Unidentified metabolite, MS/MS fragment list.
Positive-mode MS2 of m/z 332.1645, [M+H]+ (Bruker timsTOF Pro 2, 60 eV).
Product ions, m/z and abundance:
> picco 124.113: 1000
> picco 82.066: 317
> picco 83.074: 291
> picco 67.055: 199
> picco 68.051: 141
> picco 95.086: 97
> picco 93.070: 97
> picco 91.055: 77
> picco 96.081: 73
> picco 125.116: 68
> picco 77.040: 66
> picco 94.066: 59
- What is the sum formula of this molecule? C17H22ClN5
- Candidate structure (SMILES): C1CC2CC(NCc3cnn(-c4ccc(Cl)cc4)n3)CC1N2C
- What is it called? N-{[2-(4-chlorophenyl)-2H-1,2,3-triazol-4-yl]methyl}-8-methyl-8-azabicyclo[3.2.1]octan-3-amine
